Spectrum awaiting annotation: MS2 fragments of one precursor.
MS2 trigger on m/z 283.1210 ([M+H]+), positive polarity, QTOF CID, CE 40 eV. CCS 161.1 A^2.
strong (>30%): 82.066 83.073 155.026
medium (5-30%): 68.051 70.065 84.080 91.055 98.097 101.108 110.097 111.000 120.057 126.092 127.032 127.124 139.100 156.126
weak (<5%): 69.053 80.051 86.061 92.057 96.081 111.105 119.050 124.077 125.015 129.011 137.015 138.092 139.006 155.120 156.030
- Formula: C14H19ClN2O2
- Can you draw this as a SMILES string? CC(Oc1ccccc1Cl)C(=O)N1CCC(CN)C1
